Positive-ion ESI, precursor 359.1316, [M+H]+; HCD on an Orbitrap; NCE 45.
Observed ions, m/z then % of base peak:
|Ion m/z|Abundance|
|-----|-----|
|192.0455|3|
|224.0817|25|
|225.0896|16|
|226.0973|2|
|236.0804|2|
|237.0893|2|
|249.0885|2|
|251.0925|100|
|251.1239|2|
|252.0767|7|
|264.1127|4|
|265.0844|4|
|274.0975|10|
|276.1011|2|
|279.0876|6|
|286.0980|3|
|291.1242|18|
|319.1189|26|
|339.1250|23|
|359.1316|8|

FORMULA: C18H16F2N4O2
SMILES: Cn1c(=O)[nH]c2ncc(-c3cccc(C(=O)NC4(C(F)F)CC4)c3)cc21
